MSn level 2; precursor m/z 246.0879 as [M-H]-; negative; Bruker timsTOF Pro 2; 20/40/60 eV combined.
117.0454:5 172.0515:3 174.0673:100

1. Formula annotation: C12H13N3O3
2. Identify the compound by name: 3-[methyl(4-oxo-3,4-dihydroquinazolin-2-yl)amino]propanoic acid
3. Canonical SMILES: CN(CCC(=O)O)c1nc2ccccc2c(=O)[nH]1
